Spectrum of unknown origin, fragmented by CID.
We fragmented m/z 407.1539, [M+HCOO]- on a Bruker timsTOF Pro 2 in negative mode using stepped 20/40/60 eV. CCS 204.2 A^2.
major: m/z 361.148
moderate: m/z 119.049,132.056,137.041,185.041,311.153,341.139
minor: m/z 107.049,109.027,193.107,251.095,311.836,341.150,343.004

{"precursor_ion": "C19H21F2N4O4-", "neutral_losses": "CH2O2 (formic acid from the adduct) to 361.148", "formula": "C18H20F2N4O2", "rdbe": "10", "smiles": "FC(F)Oc1cccc(C2CN(c3cc(NC4CC4)ncn3)CCO2)c1"}
